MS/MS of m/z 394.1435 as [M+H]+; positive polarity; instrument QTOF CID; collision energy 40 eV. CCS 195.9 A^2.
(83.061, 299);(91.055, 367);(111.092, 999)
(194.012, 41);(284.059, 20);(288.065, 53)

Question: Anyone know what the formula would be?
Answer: C21H20ClN5O
Question: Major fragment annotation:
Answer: 288.065 C13H11ClN5O+, 194.012 C8H5ClN3O+, 111.092 C6H11N2+, 91.055 C7H7+, 83.061 C4H7N2+
Question: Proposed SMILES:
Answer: c1(C(=O)Nc2nc3cccc(Cl)c3n2Cc2ccccc2)cc(C)nn1CC
